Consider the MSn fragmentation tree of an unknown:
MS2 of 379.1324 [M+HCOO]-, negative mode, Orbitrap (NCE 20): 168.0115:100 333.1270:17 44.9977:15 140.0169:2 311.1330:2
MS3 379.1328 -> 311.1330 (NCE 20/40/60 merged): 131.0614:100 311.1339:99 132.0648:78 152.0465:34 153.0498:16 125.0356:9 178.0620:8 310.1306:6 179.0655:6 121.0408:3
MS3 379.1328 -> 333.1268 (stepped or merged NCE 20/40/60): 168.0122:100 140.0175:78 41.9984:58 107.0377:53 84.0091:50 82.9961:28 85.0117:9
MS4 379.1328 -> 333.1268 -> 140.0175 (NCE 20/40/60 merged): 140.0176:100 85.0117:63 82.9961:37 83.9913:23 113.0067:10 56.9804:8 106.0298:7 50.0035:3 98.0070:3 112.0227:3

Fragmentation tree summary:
C18H23N2O5S- -(CH2O2)-> C17H21N2O3S- -(C11H15NO2)-> C6H6NOS-
FORMULA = C17H22N2O3S
SMILES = CCCCOc1ccc(NC(=O)NCC(O)c2cccs2)cc1
